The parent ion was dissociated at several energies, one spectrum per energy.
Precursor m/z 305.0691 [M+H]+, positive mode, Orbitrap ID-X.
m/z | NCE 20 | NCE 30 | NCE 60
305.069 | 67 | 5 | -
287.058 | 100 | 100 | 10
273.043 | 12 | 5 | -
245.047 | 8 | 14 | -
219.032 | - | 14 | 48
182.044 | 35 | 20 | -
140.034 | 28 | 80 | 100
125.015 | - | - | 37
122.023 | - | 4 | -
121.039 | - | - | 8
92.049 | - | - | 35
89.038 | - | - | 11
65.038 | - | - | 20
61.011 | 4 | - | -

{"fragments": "287.058 C15H12ClN2O2+; 273.043 C14H10ClN2O2+; 245.047 C13H10ClN2O+; 125.015 C7H6Cl+; 92.049 C6H6N+; 89.038 C7H5+", "formula": "C15H13ClN2O3", "smiles": "COC(=O)c1cccc(C(=O)Nc2ccc(C)c(Cl)c2)n1"}
